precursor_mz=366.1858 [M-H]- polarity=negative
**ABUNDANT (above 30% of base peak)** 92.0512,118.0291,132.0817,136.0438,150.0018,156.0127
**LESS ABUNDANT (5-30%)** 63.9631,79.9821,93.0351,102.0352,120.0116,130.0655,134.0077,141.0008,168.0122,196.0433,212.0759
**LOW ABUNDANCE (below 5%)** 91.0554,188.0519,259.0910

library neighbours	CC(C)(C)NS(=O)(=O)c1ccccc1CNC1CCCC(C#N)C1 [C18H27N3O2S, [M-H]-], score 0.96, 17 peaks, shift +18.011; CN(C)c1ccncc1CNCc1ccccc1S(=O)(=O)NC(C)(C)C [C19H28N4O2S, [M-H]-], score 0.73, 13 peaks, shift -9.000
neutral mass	367.1930
formula	C18H29N3O3S
fragments	156.0127 C6H6NO2S-; 150.0018 C7H4NOS-; 92.0512 C6H6N-
smiles	CC(=O)N1CCC(NCc2ccccc2S(=O)(=O)NC(C)(C)C)CC1
instrument	Bruker timsTOF Pro 2
collision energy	60 eV
ccs	188.2
